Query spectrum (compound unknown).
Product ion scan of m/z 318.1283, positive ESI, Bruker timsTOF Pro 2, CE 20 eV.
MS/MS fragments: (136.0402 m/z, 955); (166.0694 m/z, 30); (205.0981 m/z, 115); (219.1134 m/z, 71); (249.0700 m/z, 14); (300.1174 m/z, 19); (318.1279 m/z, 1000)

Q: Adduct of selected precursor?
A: [M+H]+
Q: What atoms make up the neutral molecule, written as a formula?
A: C16H19N3O2S
Q: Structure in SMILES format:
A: C1(c2nc(C)cs2)CCCCN1C(=O)c1ccc(OC)nc1
